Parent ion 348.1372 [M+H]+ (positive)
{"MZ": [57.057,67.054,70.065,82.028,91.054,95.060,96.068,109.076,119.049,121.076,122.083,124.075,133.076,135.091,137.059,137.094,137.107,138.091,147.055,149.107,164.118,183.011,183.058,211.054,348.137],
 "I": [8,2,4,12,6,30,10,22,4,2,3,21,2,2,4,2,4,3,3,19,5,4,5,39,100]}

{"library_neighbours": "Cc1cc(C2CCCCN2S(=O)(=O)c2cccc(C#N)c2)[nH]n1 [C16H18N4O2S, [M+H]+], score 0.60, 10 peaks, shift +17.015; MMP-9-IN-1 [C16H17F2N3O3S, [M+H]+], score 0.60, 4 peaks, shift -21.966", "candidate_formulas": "C17H21N3O3S (-1.3 ppm), C10H15F6N7 (+1.8 ppm), C25H17NO (-3.1 ppm), C12H24F3N3OS2 (-3.9 ppm); 35 CHNOPSFCl formulas within 5 ppm", "formula": "C17H21N3O3S", "groups": "ketone, sulfonamide, benzene ring, piperidine, pyrazole", "smiles": "CC(=O)c1cccc(S(=O)(=O)N2CCCC(c3ccn(C)n3)C2)c1", "instrument": "Orbitrap ID-X", "collision_energy": "stepped or merged NCE 15/20/45/60"}
